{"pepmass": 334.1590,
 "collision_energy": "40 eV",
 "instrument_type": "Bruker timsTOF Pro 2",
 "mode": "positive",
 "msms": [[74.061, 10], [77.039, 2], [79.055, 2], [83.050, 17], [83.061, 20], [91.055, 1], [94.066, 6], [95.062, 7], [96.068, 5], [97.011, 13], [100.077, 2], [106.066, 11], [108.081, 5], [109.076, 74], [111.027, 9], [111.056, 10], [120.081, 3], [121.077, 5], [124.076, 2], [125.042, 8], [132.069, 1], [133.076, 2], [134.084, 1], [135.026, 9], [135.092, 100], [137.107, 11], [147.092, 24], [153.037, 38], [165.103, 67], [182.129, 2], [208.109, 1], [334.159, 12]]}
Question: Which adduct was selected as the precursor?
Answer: [M+H]+
Question: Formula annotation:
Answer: C17H23N3O2S
Question: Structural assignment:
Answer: Cn1cncc1C1CC(NC(=O)CCCc2cccs2)CCO1
Question: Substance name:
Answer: N-[2-(1-methyl-1H-imidazol-5-yl)oxan-4-yl]-4-(thiophen-2-yl)butanamide
